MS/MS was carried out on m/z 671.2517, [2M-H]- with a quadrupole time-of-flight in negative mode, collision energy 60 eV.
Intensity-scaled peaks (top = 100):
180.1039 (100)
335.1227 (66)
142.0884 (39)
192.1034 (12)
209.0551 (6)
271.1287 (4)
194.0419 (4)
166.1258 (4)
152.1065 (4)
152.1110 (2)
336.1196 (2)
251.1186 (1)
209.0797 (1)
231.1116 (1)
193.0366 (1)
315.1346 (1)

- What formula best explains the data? C14H19F3N2O4
- Fragment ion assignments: 335.1227 C14H18F3N2O4-, 192.1034 C11H14NO2-, 142.0884 C7H12NO2-
- Proposed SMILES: O=C(NC1(C(=O)O)CCCCC1)C1CC(=O)N(CC(F)(F)F)C1
